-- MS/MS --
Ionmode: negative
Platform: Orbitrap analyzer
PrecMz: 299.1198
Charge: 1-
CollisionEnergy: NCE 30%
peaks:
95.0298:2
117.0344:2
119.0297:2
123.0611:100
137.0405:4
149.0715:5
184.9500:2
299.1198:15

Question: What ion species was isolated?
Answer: [M-H]-
Question: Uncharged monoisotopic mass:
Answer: 300.1274
Question: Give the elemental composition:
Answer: C17H17FN2O2
Question: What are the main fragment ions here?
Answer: 149.0715 C8H9N2O-, 137.0405 C8H6FO-, 123.0611 C8H8F-
Question: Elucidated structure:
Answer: CC(C(=O)Nc1cnc2c(c1)COCC2)c1cccc(F)c1
